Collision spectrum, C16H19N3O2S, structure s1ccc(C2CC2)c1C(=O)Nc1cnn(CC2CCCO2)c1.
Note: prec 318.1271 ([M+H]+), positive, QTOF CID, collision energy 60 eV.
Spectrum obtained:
67.0549:20[C5H7+] 77.0396:202 79.0551:360 91.0544:21 97.0109:93[C5H5S+] 123.0268:999[C7H7S+] 151.0096:29[C7H5NOS+] 151.0216:96[C8H7OS+] 204.0247:22
CCS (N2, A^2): 180.4
